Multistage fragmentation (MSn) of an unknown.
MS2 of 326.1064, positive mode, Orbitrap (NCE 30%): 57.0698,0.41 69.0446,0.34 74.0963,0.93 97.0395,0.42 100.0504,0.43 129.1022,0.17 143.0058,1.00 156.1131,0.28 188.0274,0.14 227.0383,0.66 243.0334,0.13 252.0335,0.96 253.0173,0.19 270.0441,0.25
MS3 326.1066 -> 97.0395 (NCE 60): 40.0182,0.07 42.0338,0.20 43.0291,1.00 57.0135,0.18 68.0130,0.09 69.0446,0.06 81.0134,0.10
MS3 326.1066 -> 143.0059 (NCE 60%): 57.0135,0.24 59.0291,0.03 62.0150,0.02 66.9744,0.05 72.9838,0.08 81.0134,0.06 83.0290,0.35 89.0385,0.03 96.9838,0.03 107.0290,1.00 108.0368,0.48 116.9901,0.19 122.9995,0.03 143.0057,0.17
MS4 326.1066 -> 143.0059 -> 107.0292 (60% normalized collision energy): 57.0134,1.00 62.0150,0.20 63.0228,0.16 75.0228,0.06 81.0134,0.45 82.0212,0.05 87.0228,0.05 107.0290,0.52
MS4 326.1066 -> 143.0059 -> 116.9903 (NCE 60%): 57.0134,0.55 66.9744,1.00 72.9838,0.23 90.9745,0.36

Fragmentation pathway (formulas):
C15H18ClFN3O2+ -(C11H13ClFNO)-> C4H5N2O+
C15H18ClFN3O2+ -(C8H13N3O2)-> C7H5ClF+ -(ClH)-> C7H4F+
C15H18ClFN3O2+ -(C8H13N3O2)-> C7H5ClF+ -(C2H2)-> C5H3ClF+
ADDUCT	[M+H]+
FORMULA	C15H17ClFN3O2
SMILES	CCCCNC(=O)Cc1noc(Cc2ccc(F)cc2Cl)n1
